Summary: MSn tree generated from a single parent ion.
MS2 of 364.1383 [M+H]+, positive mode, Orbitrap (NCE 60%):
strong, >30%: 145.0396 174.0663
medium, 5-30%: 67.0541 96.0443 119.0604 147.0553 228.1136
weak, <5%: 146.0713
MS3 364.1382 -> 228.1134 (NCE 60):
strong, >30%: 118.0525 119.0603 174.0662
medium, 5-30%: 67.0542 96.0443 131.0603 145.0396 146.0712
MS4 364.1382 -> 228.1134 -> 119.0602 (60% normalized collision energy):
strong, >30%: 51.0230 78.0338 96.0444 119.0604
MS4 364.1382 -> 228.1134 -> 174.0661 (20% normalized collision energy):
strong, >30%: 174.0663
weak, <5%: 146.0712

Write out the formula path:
C17H17F3N5O+ -(C4H3F3N2)-> C13H14N3O+ -(C6H7NO)-> C7H7N2+
C17H17F3N5O+ -(C4H3F3N2)-> C13H14N3O+ -(C4H6)-> C9H8N3O+
- Formula: C17H16F3N5O
- Top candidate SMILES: O=C(c1cnc2ccccn12)N1CCC(n2ccc(C(F)(F)F)n2)CC1
